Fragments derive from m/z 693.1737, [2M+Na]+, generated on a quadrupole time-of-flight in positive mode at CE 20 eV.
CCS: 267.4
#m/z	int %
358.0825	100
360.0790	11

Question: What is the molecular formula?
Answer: C17H18ClNO4
Question: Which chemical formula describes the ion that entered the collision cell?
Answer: C34H36Cl2N2NaO8+
